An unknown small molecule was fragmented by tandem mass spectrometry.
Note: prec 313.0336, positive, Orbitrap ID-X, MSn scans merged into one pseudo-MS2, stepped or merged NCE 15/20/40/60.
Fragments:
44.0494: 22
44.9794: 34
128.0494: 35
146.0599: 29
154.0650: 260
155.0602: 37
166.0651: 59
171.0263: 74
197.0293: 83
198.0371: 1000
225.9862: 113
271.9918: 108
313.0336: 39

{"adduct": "[M]+", "precursor_ion": "C15H11N3OS2+", "fragments": "198.0371 C12H8NS+, 197.0293 C12H7NS+, 166.0651 C12H8N+", "formula": "C15H11N3OS2", "smiles": "c1(CN2c3ccccc3Sc3ccccc32)n[nH]c(=S)o1", "name": "5-(10H-phenothiazin-10-ylmethyl)-1,3,4-oxadiazole-2(3H)-thione"}
